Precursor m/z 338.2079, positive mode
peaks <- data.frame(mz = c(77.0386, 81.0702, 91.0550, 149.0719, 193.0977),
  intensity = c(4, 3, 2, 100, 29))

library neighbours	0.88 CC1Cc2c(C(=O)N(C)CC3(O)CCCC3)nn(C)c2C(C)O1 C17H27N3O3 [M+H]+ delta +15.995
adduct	[M+H]+
formula	C17H27N3O4
rdbe	6
groups	amide; alcohol; pyrazole
smiles	CC1Cc2c(C(=O)NC3(CCO)CCOCC3)nn(C)c2C(C)O1
instrument	Bruker timsTOF Pro 2
collision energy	60 eV
ccs	183.9
